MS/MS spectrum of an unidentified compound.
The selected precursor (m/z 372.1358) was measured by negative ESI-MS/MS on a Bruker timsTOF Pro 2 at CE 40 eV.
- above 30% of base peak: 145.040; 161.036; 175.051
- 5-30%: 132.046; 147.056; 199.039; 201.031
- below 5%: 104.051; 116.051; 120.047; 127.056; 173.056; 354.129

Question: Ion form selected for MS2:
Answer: [M-H]-
Question: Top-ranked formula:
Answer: C22H19N3O3
Question: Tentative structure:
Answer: CC(NC(=O)Cn1c(=O)[nH]c(=O)c2ccccc21)c1ccc2ccccc2c1
